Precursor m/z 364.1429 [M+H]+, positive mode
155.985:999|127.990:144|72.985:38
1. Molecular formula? C18H22ClN3O3
2. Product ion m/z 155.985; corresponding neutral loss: C12H20N2O
3. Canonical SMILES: CCc1onc(C)c1NC(=O)c1cnc(OC2CCCCC2)c(Cl)c1
4. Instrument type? Bruker timsTOF Pro 2
5. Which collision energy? 40 eV
6. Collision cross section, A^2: 201.2
